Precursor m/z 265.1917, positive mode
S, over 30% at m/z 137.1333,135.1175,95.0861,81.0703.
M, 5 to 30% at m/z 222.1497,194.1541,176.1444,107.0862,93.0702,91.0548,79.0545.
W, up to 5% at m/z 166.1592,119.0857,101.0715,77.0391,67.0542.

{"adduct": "[M+H]+", "neutral_mass": "264.1838", "formula": "C15H24N2O2", "fragments": "135.1175 C10H15+; 95.0861 C7H11+; 81.0703 C6H9+", "smiles": "CN1CN(C(=O)C2CCC3CCCCC3C2)CC1=O", "instrument": "Bruker timsTOF Pro 2", "collision_energy": "40 eV", "ccs": "169.2"}
